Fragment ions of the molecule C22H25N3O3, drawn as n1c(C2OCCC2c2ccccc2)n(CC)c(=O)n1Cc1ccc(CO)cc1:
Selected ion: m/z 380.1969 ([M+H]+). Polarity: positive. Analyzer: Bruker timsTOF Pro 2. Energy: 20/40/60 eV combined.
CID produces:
77.0389 46 C6H5+
91.0545 75 C7H7+
93.0701 47 C7H9+
105.0700 10 C8H9+
121.0651 48 C8H9O+
129.0701 10 C10H9+
147.0807 21 C10H11O+
214.0979 12 C12H12N3O+
230.1289 21 C13H16N3O+
242.1290 42 C14H16N3O+
258.1238 12 C14H16N3O2+
260.1401 26 C14H18N3O2+
332.1759 30 C21H22N3O+
344.1756 11 C22H22N3O+
362.1869 100 C22H24N3O2+
380.1977 98 C22H26N3O3+
CCS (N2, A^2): 188.2
